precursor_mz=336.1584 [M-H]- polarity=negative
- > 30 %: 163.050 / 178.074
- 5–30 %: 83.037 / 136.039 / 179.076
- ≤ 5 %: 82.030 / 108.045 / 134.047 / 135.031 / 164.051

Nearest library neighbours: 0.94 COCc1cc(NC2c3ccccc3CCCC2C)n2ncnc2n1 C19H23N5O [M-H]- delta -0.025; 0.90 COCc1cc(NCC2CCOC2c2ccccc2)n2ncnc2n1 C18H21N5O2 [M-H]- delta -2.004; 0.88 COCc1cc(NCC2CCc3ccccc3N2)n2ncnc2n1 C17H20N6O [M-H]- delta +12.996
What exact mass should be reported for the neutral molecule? 337.1651
Formula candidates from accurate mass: C17H19N7O (+1.7 ppm), C13H24FN3O6 (+2.3 ppm), C16H32ClNS2 (-2.4 ppm), C15H24N5O2P (-3.2 ppm); 39 CHNOPSFCl formulas within 10 ppm
Molecular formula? C17H19N7O
Any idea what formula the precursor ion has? C17H18N7O-
Which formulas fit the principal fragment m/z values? 178.074 C7H8N5O-; 163.050 C6H5N5O-; 134.047 C5H4N5-
Any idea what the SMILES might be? n1c(C(CC)Nc2cc(COC)nc3ncnn23)[nH]c2ccccc12
Identify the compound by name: N-[1-(1H-1,3-benzodiazol-2-yl)propyl]-5-(methoxymethyl)-[1,2,4]triazolo[1,5-a]pyrimidin-7-amine
Instrument: Bruker timsTOF Pro 2
Energy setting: 40 eV
Collision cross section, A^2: 186.5
